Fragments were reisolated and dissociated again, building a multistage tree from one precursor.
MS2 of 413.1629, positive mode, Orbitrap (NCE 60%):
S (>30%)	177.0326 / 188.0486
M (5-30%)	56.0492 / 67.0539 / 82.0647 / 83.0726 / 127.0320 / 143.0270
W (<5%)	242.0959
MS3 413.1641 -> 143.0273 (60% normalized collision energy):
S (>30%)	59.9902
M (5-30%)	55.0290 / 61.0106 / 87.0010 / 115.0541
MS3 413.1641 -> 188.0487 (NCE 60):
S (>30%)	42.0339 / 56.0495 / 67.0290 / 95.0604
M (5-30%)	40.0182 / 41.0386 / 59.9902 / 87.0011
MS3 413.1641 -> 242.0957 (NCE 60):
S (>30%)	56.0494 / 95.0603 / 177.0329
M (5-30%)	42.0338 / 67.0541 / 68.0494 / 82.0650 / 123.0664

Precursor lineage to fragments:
C21H25N4O3S+ -(C16H18N2O2)-> C5H7N2OS+
C21H25N4O3S+ -(C15H15NO)-> C6H10N3O2S+
C21H25N4O3S+ -(C11H9NO)-> C10H16N3O2S+
Adduct: [M+H]+
Formula: C21H24N4O3S
Smiles: n1(CC)cnc(S(=O)(=O)N2CCC(C(=O)Nc3cccc4ccccc34)CC2)c1
Name: 1-[(1-ETHYL-1H-IMIDAZOL-4-YL)SULFONYL]-N-(NAPHTHALEN-1-YL)PIPERIDINE-4-CARBOXAMIDE
